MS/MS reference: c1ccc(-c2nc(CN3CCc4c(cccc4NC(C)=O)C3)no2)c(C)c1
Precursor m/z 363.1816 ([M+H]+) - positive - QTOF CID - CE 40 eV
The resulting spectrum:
strong (>30%): 132.0818 203.1186 174.0924
medium (5-30%): 133.0761
weak (<5%): 119.0501 186.1034 144.0817 161.1082 117.0581 115.0553 156.0815 228.1140
Ion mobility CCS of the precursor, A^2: 193.2
